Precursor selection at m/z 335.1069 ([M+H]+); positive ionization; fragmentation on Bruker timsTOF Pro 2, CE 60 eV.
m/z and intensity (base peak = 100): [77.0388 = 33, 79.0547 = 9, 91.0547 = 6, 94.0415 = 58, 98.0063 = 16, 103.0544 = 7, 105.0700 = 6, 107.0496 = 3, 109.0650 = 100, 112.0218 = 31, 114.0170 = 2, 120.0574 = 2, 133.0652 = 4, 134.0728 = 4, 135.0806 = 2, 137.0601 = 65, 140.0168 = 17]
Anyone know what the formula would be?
C16H18N2O4S
Substructures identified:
carboxylic acid, amide, methoxy, benzene ring, thiazole
What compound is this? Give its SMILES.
COc1ccc(C(CC(=O)O)NC(=O)CCc2nccs2)cc1
Identify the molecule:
3-(4-methoxyphenyl)-3-[3-(1,3-thiazol-2-yl)propanamido]propanoic acid
